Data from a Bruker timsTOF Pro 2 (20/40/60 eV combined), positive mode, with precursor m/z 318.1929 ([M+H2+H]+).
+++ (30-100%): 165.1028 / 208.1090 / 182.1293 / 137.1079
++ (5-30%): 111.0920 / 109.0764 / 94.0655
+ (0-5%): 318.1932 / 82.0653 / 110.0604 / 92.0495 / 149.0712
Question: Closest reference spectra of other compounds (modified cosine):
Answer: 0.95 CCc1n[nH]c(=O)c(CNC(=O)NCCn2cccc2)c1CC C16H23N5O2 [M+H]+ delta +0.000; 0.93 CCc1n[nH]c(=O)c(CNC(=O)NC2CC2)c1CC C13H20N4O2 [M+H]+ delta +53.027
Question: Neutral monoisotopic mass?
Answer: 315.1695
Question: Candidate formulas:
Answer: C16H21N5O2 (+1.4 ppm), C10H23F2N5O4 (-5.8 ppm), C9H26N5O5P (+8.9 ppm), C14H20F3N5 (+9.2 ppm); 24 CHNOPSFCl formulas within 10 ppm
Question: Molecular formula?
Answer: C16H21N5O2
Question: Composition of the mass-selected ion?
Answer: C16H24N5O2+
Question: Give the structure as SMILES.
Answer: CCc1cnccc1C(=O)NCC1CCC(c2nc(C)n[nH]2)O1
